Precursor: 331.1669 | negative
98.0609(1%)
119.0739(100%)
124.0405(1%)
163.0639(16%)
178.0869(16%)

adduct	[M-H]-
candidate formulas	C9H26FN6O4P (+1.4 ppm), C18H24N2O4 (+1.7 ppm), C12H25N6O3P (+4.8 ppm), C15H25F5O2 (-9.9 ppm); 35 CHNOPSFCl formulas within 10 ppm
formula	C18H24N2O4
fragments	178.0869 C10H12NO2-; 163.0639 C9H9NO2-; 119.0739 C8H9N-
groups	ester; amide; methoxy; benzene ring
smiles	Cc1cc(NC(=O)C(C)NC(=O)C2CCC2)cc(C(=O)OC)c1C
instrument	Bruker timsTOF Pro 2
collision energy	60 eV
ccs	193.2
